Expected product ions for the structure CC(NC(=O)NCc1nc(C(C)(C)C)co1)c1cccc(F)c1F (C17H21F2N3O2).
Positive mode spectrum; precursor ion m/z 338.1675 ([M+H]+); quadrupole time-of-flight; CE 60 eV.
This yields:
Product m/z:
91.0550 101.0392 110.0968 115.0357 121.0454 126.0919 138.0919 141.0516
I(rel):
24 100 72 19 40 41 21 67
